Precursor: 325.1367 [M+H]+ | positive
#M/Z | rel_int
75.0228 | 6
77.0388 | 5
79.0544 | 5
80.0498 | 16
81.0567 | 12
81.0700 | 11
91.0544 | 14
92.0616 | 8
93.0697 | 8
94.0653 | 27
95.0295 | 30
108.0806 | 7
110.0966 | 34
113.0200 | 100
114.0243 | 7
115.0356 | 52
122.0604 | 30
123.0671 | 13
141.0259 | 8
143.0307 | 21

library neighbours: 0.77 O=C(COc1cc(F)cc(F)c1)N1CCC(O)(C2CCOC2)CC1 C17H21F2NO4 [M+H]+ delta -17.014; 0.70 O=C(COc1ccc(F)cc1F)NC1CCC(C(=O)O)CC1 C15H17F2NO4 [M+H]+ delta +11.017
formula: C16H18F2N2O3
rdbe: 8
smiles: NC(=O)C12CCCC1CN(C(=O)COc1cc(F)cc(F)c1)C2
instrument: Bruker timsTOF Pro 2
collision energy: 60 eV
ccs: 175.1
